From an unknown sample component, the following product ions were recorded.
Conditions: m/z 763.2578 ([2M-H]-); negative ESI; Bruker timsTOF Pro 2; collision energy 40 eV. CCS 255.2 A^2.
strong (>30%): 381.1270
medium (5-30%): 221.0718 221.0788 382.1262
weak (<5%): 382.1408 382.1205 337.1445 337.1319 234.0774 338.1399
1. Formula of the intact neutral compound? C21H19FN2O4
2. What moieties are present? carboxylic acid; amide; benzene ring; indole; aryl fluoride
3. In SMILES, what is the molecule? O=C(O)C(Cc1c[nH]c2cc(F)ccc12)NC(=O)C1CCOc2ccccc21
4. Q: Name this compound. 2-[(3,4-dihydro-2H-1-benzopyran-4-yl)formamido]-3-(6-fluoro-1H-indol-3-yl)propanoic acid
